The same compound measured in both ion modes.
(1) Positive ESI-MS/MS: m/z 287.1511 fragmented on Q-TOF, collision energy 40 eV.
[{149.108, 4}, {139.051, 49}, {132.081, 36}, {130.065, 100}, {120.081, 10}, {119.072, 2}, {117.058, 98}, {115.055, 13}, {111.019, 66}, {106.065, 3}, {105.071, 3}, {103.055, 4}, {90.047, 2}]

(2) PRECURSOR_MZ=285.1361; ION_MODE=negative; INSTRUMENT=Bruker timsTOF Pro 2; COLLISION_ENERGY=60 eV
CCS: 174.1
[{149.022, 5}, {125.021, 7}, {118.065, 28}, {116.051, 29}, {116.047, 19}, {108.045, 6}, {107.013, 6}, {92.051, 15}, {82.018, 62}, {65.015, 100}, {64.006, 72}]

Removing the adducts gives 286.1438 from 287.1511 as [M+H]+, 286.1434 from 285.1361 as [M-H]-.
Q: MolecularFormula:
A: C15H18N4O2
Q: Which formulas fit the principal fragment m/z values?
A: from the [M+H]+ precursor, 139.051 C6H7N2O2+, 132.081 C9H10N+, 130.065 C9H8N+, 117.058 C8H7N+, 111.019 C4H3N2O2+
Q: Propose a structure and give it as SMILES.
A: CCOc1cc(C(=O)NCC2CC2c2cccnc2)n[nH]1
